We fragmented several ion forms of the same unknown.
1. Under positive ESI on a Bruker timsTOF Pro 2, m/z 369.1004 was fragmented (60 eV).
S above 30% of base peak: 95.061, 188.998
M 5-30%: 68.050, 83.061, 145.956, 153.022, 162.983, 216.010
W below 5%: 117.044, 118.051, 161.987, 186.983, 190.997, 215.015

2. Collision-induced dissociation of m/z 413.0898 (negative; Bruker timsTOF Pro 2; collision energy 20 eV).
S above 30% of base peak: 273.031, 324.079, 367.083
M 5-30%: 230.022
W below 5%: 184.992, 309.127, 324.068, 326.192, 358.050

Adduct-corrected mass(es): 368.0931 from 369.1004 as [M+H]+, 368.0916 from 413.0898 as [M+HCOO]-.
{"formula": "C15H18Cl2N6O", "fragments": "from the [M+HCOO]- precursor, 367.083 C15H17Cl2N6O-; 273.031 C10H11Cl2N4O-", "smiles": "n1[nH]cc(CNC(=O)N2CCN(c3ncc(Cl)cc3Cl)CC2)c1C"}
